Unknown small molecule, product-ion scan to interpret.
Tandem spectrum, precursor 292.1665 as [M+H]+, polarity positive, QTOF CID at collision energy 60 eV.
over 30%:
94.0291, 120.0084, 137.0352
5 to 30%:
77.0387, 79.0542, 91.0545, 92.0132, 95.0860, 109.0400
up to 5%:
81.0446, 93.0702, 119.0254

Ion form [M+H]+; neutral M computed as 292.1665 - 1.0073 = 291.1592.
Searched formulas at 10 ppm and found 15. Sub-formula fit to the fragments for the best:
C8H21N9OS +0.8 ppm, 40%
C15H21N3O3 +3.2 ppm, 100%
C10H22ClN7O +6.1 ppm, 64%
C9H22N7O2P +6.7 ppm, 41%
C8H18FN9O2 +8.5 ppm, 41%
C15H21N3O3 is favoured by the fragmentation data (+3.2 ppm; RDBE 7).
Key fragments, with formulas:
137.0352 C6H5N2O2+, loss of C9H17NO
120.0084 C6H2NO2+, loss of C9H20N2O
109.0400 C5H5N2O+, loss of C10H17NO2
94.0291 C5H4NO+, loss of C10H18N2O2
92.0132 C5H2NO+, loss of C10H20N2O2
91.0545 C7H7+, loss of C8H15N3O3
77.0387 C6H5+, loss of C9H17N3O3
Explained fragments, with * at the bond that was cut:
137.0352 *C(=O)c1cc(C(N)=O)c[nH]1
120.0084 *C(=O)c1c[nH]c(C(*)=O)c1
109.0400 *c1cc(C(N)=O)c[nH]1
Thus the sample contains 5-{1-methyl-8-oxa-2-azaspiro[4.5]decane-2-carbonyl}-1H-pyrrole-3-carboxamide (C15H21N3O3), drawn as CC1N(C(=O)c2cc(C(N)=O)c[nH]2)CCC12CCOCC2.
